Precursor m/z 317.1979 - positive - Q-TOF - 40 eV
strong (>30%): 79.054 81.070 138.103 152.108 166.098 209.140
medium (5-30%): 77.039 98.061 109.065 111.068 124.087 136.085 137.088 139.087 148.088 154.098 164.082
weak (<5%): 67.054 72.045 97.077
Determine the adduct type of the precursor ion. [M+H]+. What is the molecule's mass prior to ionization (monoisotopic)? 316.1899. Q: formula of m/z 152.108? C9H14NO+. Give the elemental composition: C17H24N4O2. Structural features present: amide, aniline nitrogen, morpholine, pyrimidine. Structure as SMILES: CN(C)c1nccc(C2CN(C(=O)C3CC3C3CC3)CCO2)n1.
